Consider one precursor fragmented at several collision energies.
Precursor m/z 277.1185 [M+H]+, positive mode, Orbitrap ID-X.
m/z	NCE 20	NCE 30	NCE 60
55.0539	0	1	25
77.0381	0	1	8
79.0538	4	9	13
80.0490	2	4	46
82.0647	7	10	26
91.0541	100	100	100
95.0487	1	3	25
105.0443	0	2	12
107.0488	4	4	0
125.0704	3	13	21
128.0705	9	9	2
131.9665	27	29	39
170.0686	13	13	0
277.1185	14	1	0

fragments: 170.0686 C7H10N2O3+; 125.0704 C6H9N2O+; 105.0443 C6H5N2+; 95.0487 C6H7O+; 91.0541 C7H7+; 82.0647 C5H8N+; 80.0490 C5H6N+; 79.0538 C6H7+
formula: C14H16N2O4
smiles: O=C(O)C1CCC2CN1C(=O)N2OCc1ccccc1
